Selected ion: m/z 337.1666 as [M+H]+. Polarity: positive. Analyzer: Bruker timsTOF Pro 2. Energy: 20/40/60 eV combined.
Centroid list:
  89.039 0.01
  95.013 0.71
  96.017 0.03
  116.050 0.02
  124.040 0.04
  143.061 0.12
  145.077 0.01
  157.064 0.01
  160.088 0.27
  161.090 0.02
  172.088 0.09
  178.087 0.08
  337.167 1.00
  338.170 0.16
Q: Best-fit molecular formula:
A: C19H20N4O2
Q: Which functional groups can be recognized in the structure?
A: amide; benzene ring; piperidine; furan; pyrimidine
Q: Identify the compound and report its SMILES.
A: C1CC(Nc2ncnc3ccc(C)cc23)CCN1C(=O)c1ccco1
